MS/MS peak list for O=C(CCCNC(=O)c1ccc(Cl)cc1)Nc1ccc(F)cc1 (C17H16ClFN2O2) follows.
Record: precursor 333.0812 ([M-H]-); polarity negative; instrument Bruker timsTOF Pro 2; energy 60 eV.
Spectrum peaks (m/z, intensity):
mass <- c(110.042, 90.036, 111.001)
intensity <- c(1000, 149, 98)
label <- c("C6H5FN-", NA, "C6H4Cl-")
